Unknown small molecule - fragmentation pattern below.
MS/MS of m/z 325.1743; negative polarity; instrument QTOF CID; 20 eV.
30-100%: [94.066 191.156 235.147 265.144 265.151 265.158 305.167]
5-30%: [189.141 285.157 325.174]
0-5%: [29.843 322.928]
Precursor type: [M-H]-
Q: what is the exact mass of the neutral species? 326.1817
Which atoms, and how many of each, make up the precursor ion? C14H24F3N2O3-
Base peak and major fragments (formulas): 305.167 C14H23F2N2O3-, 265.151 C12H20F3N2O-, 191.156 C12H19N2-, 94.066 C6H8N-
Formula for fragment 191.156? C12H19N2-
Losses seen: FH (hydrogen fluoride) to 305.167
Which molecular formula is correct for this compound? C14H25F3N2O3
Degrees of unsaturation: 2
What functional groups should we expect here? amide, alcohol, tertiary amine, morpholine, trifluoromethyl
SMILES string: CC(C)(C)CC(CO)NC(=O)C1COCCN1CC(F)(F)F
